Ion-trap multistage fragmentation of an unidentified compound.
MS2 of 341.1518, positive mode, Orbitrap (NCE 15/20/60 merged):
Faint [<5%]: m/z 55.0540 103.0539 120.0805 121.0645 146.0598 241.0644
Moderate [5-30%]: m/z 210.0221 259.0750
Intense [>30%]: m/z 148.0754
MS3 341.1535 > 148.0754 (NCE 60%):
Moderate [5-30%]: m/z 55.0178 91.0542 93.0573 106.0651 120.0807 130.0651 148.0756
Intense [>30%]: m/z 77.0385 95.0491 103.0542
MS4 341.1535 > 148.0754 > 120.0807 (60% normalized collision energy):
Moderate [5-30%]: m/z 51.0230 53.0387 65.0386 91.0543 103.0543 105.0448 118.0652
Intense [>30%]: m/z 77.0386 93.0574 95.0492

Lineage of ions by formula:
C16H25N2O4S+ -(C7H15NO3S)-> C9H10NO+ -(CO)-> C8H10N+
ADDUCT: [M+H]+
FORMULA: C16H24N2O4S
SMILES: CN(C1CCCCC1)S(=O)(=O)Nc1cccc(CCC(=O)O)c1
